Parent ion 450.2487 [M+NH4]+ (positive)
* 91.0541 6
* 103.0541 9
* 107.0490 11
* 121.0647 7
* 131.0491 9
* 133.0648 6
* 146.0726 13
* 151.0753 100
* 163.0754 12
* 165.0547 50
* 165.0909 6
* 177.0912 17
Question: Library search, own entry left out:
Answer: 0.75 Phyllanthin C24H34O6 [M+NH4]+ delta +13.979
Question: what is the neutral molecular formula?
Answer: C24H32O7
Question: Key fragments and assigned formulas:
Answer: 177.0912 C11H13O2+, 165.0547 C9H9O3+, 151.0753 C9H11O2+
Question: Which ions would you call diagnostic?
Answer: 121.0647 = methoxybenzyl; 107.0490 = hydroxybenzyl; 91.0541 = benzyl/tropylium
Question: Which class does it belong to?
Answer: Dibenzylbutane lignans
Question: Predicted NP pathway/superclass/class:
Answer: Shikimates and Phenylpropanoids; Lignans
Question: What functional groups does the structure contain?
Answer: methoxy; benzene ring
Question: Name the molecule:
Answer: Niranthin
Question: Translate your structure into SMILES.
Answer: c1(OC)cc(CC(COC)C(COC)Cc2ccc(OC)c(OC)c2)cc2c1OCO2
Question: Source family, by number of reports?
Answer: Phyllanthaceae
Question: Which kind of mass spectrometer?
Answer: Orbitrap ID-X
Question: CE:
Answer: NCE 60%
